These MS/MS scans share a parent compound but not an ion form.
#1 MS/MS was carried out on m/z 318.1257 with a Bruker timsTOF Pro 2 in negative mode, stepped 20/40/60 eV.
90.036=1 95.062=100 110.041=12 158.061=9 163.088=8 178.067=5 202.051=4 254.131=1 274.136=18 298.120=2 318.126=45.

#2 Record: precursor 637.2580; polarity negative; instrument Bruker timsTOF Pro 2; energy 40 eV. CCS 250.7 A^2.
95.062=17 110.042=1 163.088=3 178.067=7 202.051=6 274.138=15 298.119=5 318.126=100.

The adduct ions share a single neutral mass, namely 319.1330 from 318.1257 as [M-H]-; 319.1326 from 637.2580 as [2M-H]-.
Formula:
C16H18FN3O3
Fragmentation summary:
from the [2M-H]- precursor, 318.126 C16H17FN3O3-; 298.119 C16H16N3O3-; 202.051 C11H8NO3-; 178.067 C10H9FNO-; 95.062 C5H7N2-
Best-matching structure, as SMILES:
Cc1cc(C)n(C(C)CC(=O)Nc2cc(C(=O)O)ccc2F)n1
Proposed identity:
3-[3-(3,5-dimethyl-1H-pyrazol-1-yl)butanamido]-4-fluorobenzoic acid
